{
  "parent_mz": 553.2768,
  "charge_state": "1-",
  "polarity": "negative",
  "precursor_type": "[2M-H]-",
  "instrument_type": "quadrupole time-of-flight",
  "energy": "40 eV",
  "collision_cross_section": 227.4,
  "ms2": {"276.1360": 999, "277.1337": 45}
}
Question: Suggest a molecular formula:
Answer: C14H19N3O3
